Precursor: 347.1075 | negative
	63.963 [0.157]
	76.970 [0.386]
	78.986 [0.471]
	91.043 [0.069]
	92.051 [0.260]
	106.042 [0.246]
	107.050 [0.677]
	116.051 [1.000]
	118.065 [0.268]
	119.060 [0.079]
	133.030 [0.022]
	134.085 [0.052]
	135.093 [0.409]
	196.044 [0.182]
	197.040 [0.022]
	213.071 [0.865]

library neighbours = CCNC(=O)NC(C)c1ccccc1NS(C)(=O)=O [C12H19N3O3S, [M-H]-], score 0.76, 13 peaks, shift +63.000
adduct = [M-H]-
formula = C17H20N2O4S
groups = amide; phenol; aniline nitrogen; sulfonamide; benzene ring
smiles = CC(NC(=O)Cc1cccc(O)c1)c1ccccc1NS(C)(=O)=O
name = 2-(3-hydroxyphenyl)-N-[1-(2-methanesulfonamidophenyl)ethyl]acetamide
instrument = Bruker timsTOF Pro 2
collision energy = 60 eV
ccs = 175.5
